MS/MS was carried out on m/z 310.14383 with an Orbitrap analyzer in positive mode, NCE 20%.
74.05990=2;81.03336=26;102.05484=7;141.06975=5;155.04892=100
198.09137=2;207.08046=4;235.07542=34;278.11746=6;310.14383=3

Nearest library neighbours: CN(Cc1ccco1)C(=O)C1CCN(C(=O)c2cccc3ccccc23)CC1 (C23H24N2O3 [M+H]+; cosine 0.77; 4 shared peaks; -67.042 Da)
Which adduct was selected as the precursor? [M+H]+
Formula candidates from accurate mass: C19H19NO3 (+0.2 ppm), C12H19N7OS (-2.0 ppm), C7H19F4N7S (+2.2 ppm), C16H20FNO4 (-3.5 ppm), C13H20N5O2P (+3.5 ppm); 17 CHNOPSFCl formulas within 5 ppm
Q: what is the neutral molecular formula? C19H19NO3
Fragment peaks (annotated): 278.11746 C18H16NO2+; 235.07542 C16H11O2+; 155.04892 C11H7O+; 102.05484 C4H8NO2+; 81.03336 C5H5O+
Putative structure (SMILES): COCCN(Cc1ccoc1)C(=O)c1cccc2ccccc12
